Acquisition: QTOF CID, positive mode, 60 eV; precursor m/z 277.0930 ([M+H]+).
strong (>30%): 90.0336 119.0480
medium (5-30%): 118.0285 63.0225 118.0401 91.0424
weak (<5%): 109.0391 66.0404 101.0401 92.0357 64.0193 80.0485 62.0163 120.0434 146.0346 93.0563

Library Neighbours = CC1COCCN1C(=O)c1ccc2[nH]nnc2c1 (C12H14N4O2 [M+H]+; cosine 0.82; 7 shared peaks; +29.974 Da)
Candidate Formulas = C12H12N4O4 (-0.5 ppm), C7H15F3N4O2S (-3.8 ppm), C9H13FN4O5 (-4.6 ppm), C9H18F2O5S (+5.2 ppm), C10H17N2O5P (-6.5 ppm); 30 CHNOPSFCl formulas within 10 ppm
Formula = C12H12N4O4
Smiles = c1cc(C(=O)N2CCOCC2C(=O)O)cc2nn[nH]c12
